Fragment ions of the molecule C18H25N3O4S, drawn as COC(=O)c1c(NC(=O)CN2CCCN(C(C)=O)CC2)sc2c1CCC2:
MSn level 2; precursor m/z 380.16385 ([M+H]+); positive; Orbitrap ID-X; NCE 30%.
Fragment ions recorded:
[100.07542, 70] [C5H10NO+]
[112.07554, 271] [C6H10NO+]
[155.11789, 999] [C8H15N2O+]
